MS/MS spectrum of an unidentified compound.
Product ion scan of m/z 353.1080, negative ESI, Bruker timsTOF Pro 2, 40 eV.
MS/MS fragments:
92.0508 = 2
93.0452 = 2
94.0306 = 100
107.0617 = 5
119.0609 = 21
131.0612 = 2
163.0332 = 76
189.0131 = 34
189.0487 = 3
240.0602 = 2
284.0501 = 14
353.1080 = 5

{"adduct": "[M-H]-", "neutral_mass": "354.1150", "formula": "C18H18N4O2S", "groups": "amide; aniline nitrogen; benzene ring; pyridine; morpholine; thiazole", "smiles": "N1(c2ncccc2C(=O)Nc2ccc3nc(C)sc3c2)CCOCC1", "name": "N-(2-methyl-1,3-benzothiazol-6-yl)-2-(morpholin-4-yl)pyridine-3-carboxamide"}
